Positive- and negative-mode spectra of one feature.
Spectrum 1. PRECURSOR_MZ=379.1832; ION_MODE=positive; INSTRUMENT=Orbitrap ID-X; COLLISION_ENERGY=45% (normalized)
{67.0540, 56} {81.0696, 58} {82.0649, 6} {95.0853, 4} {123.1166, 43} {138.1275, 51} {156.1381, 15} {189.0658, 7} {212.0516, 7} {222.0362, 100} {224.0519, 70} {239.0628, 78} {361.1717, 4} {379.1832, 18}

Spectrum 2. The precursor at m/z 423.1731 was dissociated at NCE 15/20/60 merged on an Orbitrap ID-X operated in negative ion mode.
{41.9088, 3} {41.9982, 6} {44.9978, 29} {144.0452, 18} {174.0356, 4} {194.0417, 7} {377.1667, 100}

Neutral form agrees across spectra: 378.1759 from 379.1832 as [M+H]+; 378.1749 from 423.1731 as [M+HCOO]-.
1. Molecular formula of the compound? C20H24F2N2O3
2. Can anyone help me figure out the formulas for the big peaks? from the [M+HCOO]- precursor, 377.1667 C20H23F2N2O3-; 174.0356 C10H5FNO-; 144.0452 C9H6NO-; 41.9982 CNO-
3. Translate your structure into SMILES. CC(C)(O)C1CCC(NC(=O)c2cnc3cc(OC(F)F)ccc3c2)CC1
4. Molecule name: HPGDS inhibitor 2
